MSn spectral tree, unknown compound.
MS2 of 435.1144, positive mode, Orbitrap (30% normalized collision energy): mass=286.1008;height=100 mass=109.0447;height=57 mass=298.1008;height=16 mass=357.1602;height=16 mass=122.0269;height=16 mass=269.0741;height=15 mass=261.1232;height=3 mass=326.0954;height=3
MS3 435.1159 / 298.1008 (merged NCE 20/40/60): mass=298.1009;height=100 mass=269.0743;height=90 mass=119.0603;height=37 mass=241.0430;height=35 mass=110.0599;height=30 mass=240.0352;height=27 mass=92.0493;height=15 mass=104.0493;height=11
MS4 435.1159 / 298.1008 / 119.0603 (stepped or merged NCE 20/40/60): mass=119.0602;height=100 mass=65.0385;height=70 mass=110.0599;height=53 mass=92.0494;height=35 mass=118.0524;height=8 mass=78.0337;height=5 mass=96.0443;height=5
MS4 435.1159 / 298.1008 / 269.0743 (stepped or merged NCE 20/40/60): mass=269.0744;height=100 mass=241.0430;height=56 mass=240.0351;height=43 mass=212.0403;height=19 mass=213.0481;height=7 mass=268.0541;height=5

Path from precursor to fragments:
C19H23N4O4S2+, minus C3H7NO3S gives C16H16N3OS+, minus C9H9NOS gives C7H7N2+
C19H23N4O4S2+, minus C3H7NO3S gives C16H16N3OS+, minus CH3N gives C15H13N2OS+
- By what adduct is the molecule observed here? [M+H]+
- Based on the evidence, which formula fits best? C19H22N4O4S2
- Structure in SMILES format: CCOc1cccc2sc(N(Cc3ccccn3)C(=O)CN(C)S(C)(=O)=O)nc12
